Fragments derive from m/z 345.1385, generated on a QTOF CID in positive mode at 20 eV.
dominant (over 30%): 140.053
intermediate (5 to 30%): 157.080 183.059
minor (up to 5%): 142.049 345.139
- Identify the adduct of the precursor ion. [M+H]+
- Monoisotopic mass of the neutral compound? 344.1307
- Give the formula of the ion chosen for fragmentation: C17H21N4O2S+
- What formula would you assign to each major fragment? 183.059 C8H11N2OS+, 157.080 C7H13N2S+, 140.053 C7H10NS+
- The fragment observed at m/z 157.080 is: C7H13N2S+
- Which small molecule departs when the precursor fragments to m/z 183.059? C9H10N2O
- What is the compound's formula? C17H20N4O2S
- Compute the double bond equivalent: 10
- Which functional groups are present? nitrile, urea, benzene ring, thiazole
- Name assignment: 1-[2-(4-cyanophenoxy)ethyl]-3-[2-(5-methyl-1,3-thiazol-2-yl)propan-2-yl]urea
- What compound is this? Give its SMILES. Cc1cnc(C(C)(C)NC(=O)NCCOc2ccc(C#N)cc2)s1
